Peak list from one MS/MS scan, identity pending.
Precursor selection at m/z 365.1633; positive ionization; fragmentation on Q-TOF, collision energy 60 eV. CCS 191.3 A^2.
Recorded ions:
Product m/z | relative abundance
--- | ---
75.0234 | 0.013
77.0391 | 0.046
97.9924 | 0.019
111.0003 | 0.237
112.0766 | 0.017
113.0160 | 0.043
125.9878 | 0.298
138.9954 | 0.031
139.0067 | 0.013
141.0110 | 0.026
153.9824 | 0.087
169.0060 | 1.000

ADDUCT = [M+H]+
FORMULA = C19H25ClN2O3
SMILES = COc1cc(Cl)ccc1C(=O)NC1CCC(C(=O)N2CCCCC2)C1
NAME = 4-chloro-2-methoxy-N-[(1S,3R)-3-(piperidine-1-carbonyl)cyclopentyl]benzamide
